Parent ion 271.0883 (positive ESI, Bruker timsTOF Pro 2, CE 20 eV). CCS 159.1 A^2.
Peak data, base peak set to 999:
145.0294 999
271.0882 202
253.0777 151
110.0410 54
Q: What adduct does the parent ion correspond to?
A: [M+H]+
Q: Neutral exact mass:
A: 270.0805
Q: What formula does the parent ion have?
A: C15H12FN2O2+
Q: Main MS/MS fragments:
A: 253.0777 C15H10FN2O+; 145.0294 C9H5O2+; 110.0410 C6H5FN+
Q: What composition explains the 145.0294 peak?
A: C9H5O2+
Q: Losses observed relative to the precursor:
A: H2O (water) to 253.0777
Q: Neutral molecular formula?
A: C15H11FN2O2
Q: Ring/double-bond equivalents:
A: 11
Q: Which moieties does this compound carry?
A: amide, benzene ring, pyridine, furan, aryl fluoride
Q: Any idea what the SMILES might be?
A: O=C(NCc1ncccc1F)c1coc2ccccc12
